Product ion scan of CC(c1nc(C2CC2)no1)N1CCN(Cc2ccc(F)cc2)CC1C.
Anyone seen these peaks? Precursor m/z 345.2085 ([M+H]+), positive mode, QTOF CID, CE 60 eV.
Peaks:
m/z,RA [%]
83.0293,5
109.0452,100
111.0919,16
CCS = 181.6
